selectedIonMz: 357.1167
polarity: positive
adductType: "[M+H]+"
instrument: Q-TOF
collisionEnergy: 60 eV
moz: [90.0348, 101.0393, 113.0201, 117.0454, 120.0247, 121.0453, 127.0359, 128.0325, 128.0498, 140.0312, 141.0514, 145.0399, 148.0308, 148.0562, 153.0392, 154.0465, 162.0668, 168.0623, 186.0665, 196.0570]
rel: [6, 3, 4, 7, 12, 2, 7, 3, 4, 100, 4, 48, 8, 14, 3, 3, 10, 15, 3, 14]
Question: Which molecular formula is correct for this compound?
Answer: C18H14F2N4O2
Question: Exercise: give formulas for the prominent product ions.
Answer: 168.0623 C9H8F2N+, 145.0399 C8H5N2O+, 140.0312 C7H4F2N+
Question: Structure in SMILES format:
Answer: O=C1CC(Nc2nc3ccccc3c(=O)[nH]2)CN1c1c(F)cccc1F
Question: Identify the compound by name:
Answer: 2-{[1-(2,6-difluorophenyl)-5-oxopyrrolidin-3-yl]amino}-3,4-dihydroquinazolin-4-one
